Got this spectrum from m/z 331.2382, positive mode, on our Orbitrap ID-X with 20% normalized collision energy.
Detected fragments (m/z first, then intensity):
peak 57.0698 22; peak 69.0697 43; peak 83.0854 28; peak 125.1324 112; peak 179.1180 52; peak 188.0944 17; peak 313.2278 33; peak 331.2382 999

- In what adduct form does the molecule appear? [M+H]+
- State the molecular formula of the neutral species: C20H30N2O2
- Which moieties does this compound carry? amide; aniline nitrogen; benzene ring; morpholine
- Canonical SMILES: CCCC1CCC(C(=O)Nc2ccccc2N2CCOCC2)CC1
